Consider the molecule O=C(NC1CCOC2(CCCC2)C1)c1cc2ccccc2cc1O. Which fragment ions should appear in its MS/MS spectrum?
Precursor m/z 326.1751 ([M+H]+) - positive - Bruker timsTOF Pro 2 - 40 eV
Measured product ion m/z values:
- high, above 30% of base peak: 171.0445
- mid, 5-30%: 79.0539, 93.0702, 95.0855, 115.0545, 121.1011, 145.0652, 188.0709
- low, below 5%: 67.0538, 74.0596, 77.0383, 127.0544, 143.0498
